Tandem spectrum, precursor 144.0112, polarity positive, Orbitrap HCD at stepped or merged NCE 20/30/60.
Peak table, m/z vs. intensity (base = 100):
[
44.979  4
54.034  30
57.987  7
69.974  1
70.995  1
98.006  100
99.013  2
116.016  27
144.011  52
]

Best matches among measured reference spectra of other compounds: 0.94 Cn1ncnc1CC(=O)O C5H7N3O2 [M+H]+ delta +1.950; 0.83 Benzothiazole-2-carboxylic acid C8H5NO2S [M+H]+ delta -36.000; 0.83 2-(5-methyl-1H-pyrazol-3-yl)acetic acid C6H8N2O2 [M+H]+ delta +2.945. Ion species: [M+H]+. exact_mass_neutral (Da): 143.0041. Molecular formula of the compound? C5H5NO2S. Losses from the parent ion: CO (carbon monoxide) to 116.016, CH2O2 (formic acid (or H2O + CO)) to 98.006. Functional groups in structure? carboxylic acid; thiazole. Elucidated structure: O=C(O)Cc1nccs1.
